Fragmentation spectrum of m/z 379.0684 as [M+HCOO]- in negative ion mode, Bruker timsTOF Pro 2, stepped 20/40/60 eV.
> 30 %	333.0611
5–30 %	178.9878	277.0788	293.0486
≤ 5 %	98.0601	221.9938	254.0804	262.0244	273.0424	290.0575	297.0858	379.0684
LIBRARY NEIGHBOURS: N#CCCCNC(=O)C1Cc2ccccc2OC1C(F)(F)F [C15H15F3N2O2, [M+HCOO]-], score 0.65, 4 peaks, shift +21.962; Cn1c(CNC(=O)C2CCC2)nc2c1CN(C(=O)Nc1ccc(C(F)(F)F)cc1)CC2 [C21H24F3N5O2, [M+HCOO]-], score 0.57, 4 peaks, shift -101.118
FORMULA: C14H14ClF3N2O2
FRAGMENTS: 333.0611 C14H13ClF3N2O2-; 293.0486 C14H11ClFN2O2-; 290.0575 C13H12ClF3NO-; 277.0788 C14H11F2N2O2-; 178.9878 C7H3ClF3-
SMILES: CC1CN(C(=O)c2cc(Cl)cc(C(F)(F)F)c2)CC1C(N)=O
